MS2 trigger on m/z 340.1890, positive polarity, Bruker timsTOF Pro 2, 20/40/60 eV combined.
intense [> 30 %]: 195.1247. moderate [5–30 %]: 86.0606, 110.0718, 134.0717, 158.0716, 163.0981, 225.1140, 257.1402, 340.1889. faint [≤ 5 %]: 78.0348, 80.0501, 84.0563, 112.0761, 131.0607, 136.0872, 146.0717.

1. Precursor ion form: [M+H]+
2. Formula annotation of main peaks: 257.1402 C14H17N4O+, 225.1140 C13H13N4+, 195.1247 C9H15N4O+, 163.0981 C8H11N4+, 158.0716 C9H8N3+, 134.0717 C7H8N3+, 110.0718 C5H8N3+, 86.0606 C4H8NO+
3. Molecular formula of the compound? C17H21N7O
4. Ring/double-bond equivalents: 11
5. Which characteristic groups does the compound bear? methoxy; tertiary amine; benzene ring; pyrrolidine
6. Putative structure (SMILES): n1c(C)n[nH]c1C1CC(OC)CN1Cc1ncnn1-c1ccccc1
